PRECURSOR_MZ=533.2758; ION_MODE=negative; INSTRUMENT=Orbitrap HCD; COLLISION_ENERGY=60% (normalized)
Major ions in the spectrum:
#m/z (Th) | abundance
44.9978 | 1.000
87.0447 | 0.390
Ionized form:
[M+HCOO]-
Formulas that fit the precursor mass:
C24H45ClN4S2 (+0.4 ppm), C28H40O7 (+0.4 ppm), C26H42F2O4S (+0.8 ppm), C23H41ClN4O5 (+2.1 ppm); 75 CHNOPSFCl formulas within 5 ppm
Give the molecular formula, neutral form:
C28H40O7
Parent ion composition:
C29H41O9-
Top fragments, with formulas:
87.0447 C4H7O2-, 44.9978 CHO2-
Anyone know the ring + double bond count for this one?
9
Which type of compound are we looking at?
Steroids and steroid derivatives / Pregnane steroids
What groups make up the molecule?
ester; ketone; alcohol; steroid-type tetracycle
Best-matching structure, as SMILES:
CCCC(=O)OC1(C(=O)COC(=O)CC)CCC2C3CCC4=CC(=O)CCC4(C)C3C(O)CC21C
Assigned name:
Hydrocortisone buteprate
